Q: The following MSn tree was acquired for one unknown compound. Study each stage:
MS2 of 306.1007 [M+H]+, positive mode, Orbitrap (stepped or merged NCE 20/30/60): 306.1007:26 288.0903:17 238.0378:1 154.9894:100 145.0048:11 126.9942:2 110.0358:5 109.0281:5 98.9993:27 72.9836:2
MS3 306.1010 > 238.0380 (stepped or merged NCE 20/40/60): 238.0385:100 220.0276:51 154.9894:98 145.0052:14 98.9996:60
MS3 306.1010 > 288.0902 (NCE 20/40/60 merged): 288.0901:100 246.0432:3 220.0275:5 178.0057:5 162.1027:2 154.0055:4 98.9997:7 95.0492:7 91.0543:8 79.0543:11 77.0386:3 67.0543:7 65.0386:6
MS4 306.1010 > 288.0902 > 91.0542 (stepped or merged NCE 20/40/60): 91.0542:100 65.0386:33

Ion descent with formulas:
C15H17ClN3O2+ -(C5H8)-> C10H9ClN3O2+
C15H17ClN3O2+ -(H2O)-> C15H15ClN3O+
What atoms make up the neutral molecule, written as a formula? C15H16ClN3O2
SMILES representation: O=C(Nc1cc(C2CCCC2)[nH]n1)c1cc(O)ccc1Cl
